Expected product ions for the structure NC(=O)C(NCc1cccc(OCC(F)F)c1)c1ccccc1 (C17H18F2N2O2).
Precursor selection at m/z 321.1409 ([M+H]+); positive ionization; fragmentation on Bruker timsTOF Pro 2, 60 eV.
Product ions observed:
strong (>30%): 171.0621 107.0496 91.0545 79.0545 78.0465 77.0388
medium (5-30%): 106.0655 106.0416
CCS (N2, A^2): 174.8
